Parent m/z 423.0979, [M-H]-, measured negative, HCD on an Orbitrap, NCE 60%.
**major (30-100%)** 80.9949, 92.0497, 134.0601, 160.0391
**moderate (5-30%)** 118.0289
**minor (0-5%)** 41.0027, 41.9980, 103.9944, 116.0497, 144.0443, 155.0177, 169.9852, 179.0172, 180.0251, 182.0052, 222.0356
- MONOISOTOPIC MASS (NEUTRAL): 424.1046
- Give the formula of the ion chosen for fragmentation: C20H15F4N2O4-
- Neutral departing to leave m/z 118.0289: C18H11NO4
- Top-ranked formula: C20H16F4N2O4
- What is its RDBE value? 12
- Assigned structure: CC(=O)c1ccc(NC(=O)C(F)(F)C(F)(F)C(=O)Nc2ccc(C(C)=O)cc2)cc1
